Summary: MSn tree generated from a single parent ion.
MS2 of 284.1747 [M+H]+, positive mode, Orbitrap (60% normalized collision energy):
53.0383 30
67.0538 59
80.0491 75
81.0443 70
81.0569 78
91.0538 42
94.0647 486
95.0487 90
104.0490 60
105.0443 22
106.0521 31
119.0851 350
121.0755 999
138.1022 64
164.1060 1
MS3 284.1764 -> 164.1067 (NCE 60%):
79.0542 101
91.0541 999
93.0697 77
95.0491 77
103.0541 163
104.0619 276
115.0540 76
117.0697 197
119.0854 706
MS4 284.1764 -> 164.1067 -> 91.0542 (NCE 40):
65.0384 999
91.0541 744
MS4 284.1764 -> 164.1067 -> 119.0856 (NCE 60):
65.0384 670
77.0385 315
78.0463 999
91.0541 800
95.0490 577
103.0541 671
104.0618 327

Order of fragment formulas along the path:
C17H22N3O+ -(C7H8N2)-> C10H14NO+ -(C3H7NO)-> C7H7+
C17H22N3O+ -(C7H8N2)-> C10H14NO+ -(CH3NO)-> C9H11+
Provide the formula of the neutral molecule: C17H21N3O
What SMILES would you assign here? CCc1cccc(CC(=O)NC2CCc3[nH]ncc3C2)c1
